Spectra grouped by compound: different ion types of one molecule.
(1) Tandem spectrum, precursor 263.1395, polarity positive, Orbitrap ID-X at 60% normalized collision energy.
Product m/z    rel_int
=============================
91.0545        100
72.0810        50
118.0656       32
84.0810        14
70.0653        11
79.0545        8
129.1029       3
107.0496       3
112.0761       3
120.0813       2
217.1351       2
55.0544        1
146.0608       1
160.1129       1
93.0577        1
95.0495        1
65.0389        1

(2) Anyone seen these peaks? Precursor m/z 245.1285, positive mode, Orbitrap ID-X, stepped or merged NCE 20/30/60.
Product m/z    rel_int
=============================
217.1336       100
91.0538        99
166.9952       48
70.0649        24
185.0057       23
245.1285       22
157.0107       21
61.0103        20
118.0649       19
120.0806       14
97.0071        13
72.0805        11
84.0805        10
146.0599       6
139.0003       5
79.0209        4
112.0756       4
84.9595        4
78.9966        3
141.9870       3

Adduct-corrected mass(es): 262.1322 from 263.1395 as [M+H]+, 262.1318 from 245.1285 as [M+H-H2O]+.
Assigned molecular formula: C14H18N2O3. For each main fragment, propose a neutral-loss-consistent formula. from the [M+H]+ precursor, 118.0656 C8H8N+; 91.0545 C7H7+; 84.0810 C5H10N+; 72.0810 C4H10N+; 70.0653 C4H8N+. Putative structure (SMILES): O=C(NCC(=O)N1CCCC1)C(O)c1ccccc1.
